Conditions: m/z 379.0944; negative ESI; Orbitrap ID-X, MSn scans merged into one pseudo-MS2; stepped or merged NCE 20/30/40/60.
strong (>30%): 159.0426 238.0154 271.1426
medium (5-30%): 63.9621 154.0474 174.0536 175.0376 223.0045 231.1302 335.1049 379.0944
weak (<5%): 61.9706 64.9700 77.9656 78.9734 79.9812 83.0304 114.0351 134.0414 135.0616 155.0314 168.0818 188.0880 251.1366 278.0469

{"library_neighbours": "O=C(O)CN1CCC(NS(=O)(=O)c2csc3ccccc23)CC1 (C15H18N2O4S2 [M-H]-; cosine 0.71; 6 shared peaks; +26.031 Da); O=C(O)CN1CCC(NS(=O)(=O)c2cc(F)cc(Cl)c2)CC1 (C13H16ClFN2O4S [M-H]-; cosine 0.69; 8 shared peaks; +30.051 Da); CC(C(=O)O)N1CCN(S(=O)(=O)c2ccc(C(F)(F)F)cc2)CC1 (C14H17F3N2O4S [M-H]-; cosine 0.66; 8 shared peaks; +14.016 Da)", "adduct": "[M-H]-", "candidate_formulas": "C15H19F3N2O4S (-0.2 ppm), C16H23F2O4PS (-1.6 ppm), C12H17F5N2O6 (+2.6 ppm), C20H25ClOS2 (-4.9 ppm); 85 CHNOPSFCl formulas within 5 ppm", "formula": "C15H19F3N2O4S", "precursor_ion": "C15H18F3N2O4S-", "fragments": "335.1049 C14H18F3N2O2S-, 238.0154 C8H7F3NO2S-, 223.0045 C8H6F3O2S-, 159.0426 C8H6F3-, 63.9621 O2S-", "groups": "carboxylic acid; tertiary amine; sulfonamide; benzene ring; piperidine; trifluoromethyl", "smiles": "Cc1cc(C(F)(F)F)ccc1S(=O)(=O)NC1CCN(CC(=O)O)CC1"}
